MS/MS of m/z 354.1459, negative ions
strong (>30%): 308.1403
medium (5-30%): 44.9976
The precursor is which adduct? [M+HCOO]-
Neutral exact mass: 309.1477
Formula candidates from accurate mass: C18H19N3O2 (-0.1 ppm), C10H20F5N3O2 (+0.4 ppm), C9H21FN7O2P (-0.5 ppm), C10H23N5O4S (+2.0 ppm), C11H19N9S (-2.3 ppm); 14 CHNOPSFCl formulas within 5 ppm
So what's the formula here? C18H19N3O2
What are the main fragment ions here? 308.1403 C18H18N3O2-
Propose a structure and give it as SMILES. O=C(NCC1CC(=O)N(Cc2ccccc2)C1)c1cccnc1
Instrument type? Orbitrap ID-X
CE: NCE 15
